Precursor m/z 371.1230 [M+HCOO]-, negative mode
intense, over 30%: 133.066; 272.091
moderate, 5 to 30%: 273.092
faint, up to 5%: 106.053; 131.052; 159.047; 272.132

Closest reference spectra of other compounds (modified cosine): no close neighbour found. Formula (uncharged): C16H17F3N2O2. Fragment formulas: 272.091 C13H13F3NO2-; 133.066 C9H9O-; 106.053 C6H6N2-. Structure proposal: N#CCCN(CCC(F)(F)F)C(=O)C1CCOc2ccccc21. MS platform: Bruker timsTOF Pro 2. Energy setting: stepped 20/40/60 eV. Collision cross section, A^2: 181.5.
